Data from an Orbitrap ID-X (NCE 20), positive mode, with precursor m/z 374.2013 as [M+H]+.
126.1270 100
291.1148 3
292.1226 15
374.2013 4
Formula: C19H27N5OS
Fragments: 292.1226 C13H18N5OS+; 126.1270 C8H16N+
Smiles: CN(Cc1nc(-c2ccc(N3CCSCC3)nc2)no1)C1CCCCC1
